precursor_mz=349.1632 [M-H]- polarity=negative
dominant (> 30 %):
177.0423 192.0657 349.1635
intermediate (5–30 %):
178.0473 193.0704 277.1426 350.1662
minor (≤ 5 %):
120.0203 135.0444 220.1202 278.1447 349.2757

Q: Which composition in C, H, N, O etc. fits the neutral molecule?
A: C15H22N6O4
Q: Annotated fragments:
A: 277.1426 C12H17N6O2-; 177.0423 C7H5N4O2-
Q: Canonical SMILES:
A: CCOC(=O)N1CCN(Cc2nc3c([nH]2)c(=O)n(C)c(=O)n3C)CC1
Q: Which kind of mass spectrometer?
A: Bruker timsTOF Pro 2
Q: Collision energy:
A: stepped 20/40/60 eV
Q: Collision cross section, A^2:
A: 190.7
